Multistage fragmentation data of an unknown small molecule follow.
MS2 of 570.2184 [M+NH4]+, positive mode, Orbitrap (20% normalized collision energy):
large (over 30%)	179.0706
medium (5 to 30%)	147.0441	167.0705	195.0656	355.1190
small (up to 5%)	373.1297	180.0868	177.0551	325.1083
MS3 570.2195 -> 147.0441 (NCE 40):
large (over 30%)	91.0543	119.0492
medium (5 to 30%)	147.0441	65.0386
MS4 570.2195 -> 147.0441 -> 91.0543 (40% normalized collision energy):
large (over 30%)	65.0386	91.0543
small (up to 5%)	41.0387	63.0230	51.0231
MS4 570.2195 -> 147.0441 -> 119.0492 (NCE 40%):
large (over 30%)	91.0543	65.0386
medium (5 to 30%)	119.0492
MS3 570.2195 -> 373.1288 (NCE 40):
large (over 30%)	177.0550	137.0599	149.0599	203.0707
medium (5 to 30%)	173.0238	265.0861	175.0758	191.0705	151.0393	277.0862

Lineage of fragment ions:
C26H36NO13+ -(C17H29NO11)-> C9H7O2+ -(C2O2)-> C7H7+
C26H36NO13+ -(C17H29NO11)-> C9H7O2+ -(CO)-> C8H7O+
C26H36NO13+ -(C6H15NO6)-> C20H21O7+
{"formula": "C26H32O13", "class": "Lignans, neolignans and related compounds > Lignan glycosides", "smiles": "COc1cc(C2OCC3(O)C(c4ccc(OC5OC(CO)C(O)C(O)C5O)c(OC)c4)OCC23O)ccc1O", "name": "Prinsepiol-4-O-Beta-D-Glucopyranoside"}
